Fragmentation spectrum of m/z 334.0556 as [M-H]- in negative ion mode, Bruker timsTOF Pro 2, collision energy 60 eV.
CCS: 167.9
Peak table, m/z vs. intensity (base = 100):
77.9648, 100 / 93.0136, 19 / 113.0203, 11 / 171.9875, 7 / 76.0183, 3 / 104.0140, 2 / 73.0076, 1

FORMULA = C13H15F2NO5S
SMILES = N(CC1(C(=O)O)CCOCC1)S(=O)(=O)c1c(F)cccc1F
